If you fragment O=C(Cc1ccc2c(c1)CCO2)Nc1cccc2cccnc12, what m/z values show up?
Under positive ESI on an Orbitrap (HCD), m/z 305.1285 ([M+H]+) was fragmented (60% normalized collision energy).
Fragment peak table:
# Peak m/z | rel. int. | Ion
105.0701 | 6 | C8H9+
133.0652 | 100 | C9H9O+
145.0766 | 58 | C9H9N2+
